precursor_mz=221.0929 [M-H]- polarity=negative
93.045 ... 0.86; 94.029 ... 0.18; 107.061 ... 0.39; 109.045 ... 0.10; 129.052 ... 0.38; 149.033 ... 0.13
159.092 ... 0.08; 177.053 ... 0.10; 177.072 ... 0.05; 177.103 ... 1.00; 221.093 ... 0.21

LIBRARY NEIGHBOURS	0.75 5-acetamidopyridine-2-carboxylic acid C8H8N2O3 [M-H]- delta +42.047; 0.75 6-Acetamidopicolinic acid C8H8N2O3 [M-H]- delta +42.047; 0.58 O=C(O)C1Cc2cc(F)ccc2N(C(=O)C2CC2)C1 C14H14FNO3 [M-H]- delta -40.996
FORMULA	C11H14N2O3
FRAGMENTS	177.103 C10H13N2O-, 159.092 C10H11N2-, 107.061 C6H7N2-, 94.029 C5H4NO-, 93.045 C5H5N2-
NEUTRAL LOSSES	CO2 (carbon dioxide) to 177.103
NAME	2-[2-(hydroxymethyl)pyrrolidin-1-yl]pyridine-4-carboxylic acid
SMILES	c1(C(=O)O)ccnc(N2CCCC2CO)c1
INSTRUMENT	Orbitrap ID-X
COLLISION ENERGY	30% (normalized)
